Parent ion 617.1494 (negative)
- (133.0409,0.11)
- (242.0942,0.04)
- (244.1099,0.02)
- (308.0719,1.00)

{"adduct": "[2M-H]-", "formula": "C13H15N3O4S", "rdbe": "8", "groups": "amide; sulfone; furan; pyrazole", "smiles": "O=S1(=O)CCC(CNC(=O)c2cc(-c3ccco3)[nH]n2)C1", "instrument": "Bruker timsTOF Pro 2", "collision_energy": "20/40/60 eV combined", "ccs": "243.1"}
